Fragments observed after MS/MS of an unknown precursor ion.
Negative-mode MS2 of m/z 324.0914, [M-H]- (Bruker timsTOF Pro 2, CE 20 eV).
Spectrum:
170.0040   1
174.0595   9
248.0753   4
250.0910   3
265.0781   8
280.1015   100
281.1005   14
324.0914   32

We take [M-H]-, so the intact neutral weighs 324.0914 + 1.0073 = 325.0987 Da.
Mass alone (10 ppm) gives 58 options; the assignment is C15H19NO5S, error +0.9 ppm, RDBE 7.
Fragments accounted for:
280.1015 C14H18NO3S-, loss of carbon dioxide (CO2)
265.0781 C13H15NO3S-, loss of C2H3O2
248.0753 C13H14NO2S-, loss of C2H4O3
174.0595 C7H12NO2S-, loss of C8H6O3
Matched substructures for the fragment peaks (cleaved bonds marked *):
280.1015 *c1ccc(S(=O)(=O)N2CCC(C=C)CC2)c(OC)c1
265.0781 *Oc1cc(*)ccc1S(=O)(=O)N1CCC(C=C)CC1
248.0753 *c1ccc(S(=O)(=O)N2CCC(C=C)CC2)c(*)c1
174.0595 *S(=O)(=O)N1CCC(C=C)CC1
Final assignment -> 4-[(4-ethenylpiperidin-1-yl)sulfonyl]-3-methoxybenzoic acid, C15H19NO5S, C=CC1CCN(S(=O)(=O)c2ccc(C(=O)O)cc2OC)CC1
